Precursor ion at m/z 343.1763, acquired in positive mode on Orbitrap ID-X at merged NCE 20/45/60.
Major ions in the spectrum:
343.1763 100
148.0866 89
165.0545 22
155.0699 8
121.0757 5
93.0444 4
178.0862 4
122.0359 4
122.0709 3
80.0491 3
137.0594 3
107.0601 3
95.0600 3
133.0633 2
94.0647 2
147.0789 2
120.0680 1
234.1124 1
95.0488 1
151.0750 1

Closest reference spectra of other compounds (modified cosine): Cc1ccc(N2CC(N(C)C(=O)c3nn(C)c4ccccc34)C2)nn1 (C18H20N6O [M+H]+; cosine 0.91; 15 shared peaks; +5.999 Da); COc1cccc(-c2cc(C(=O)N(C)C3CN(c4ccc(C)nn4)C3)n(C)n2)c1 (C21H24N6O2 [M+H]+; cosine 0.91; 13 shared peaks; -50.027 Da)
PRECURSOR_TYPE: [M+H]+
Candidate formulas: C18H22N4O3 (-0.5 ppm), C18H30O2S2 (+0.9 ppm), C15H26ClF3N2O (+1.3 ppm), C13H22F4N4O2 (+3.3 ppm); 24 CHNOPSFCl formulas within 5 ppm
What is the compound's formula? C18H22N4O3
Identify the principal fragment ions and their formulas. 178.0862 C10H12NO2+; 165.0545 C9H9O3+; 148.0866 C8H10N3+; 121.0757 C7H9N2+; 93.0444 C5H5N2+
Report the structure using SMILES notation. COc1cc(OC)cc(C(=O)N(C)C2CN(c3ccc(C)nn3)C2)c1
